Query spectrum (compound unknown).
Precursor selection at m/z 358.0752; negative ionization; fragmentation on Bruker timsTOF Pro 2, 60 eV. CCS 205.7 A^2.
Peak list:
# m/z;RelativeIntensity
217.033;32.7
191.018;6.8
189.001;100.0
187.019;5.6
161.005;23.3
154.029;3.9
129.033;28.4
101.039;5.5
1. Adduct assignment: [M-H]-
2. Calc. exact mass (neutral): 359.0827
3. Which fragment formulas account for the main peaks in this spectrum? 217.033 C12H9O2S-; 191.018 C10H7O2S-; 189.001 C10H5O2S-; 161.005 C9H5OS-; 101.039 C8H5-
4. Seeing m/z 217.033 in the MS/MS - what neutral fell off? C6H7NO3
5. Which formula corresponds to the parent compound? C18H17NO5S
6. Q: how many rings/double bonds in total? 11
7. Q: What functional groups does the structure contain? carboxylic acid; amide; benzene ring; pyrrolidine; thiophene
8. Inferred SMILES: O=C(O)C1CCCN1C(=O)c1ccc(-c2ccc3c(c2)OCCO3)s1
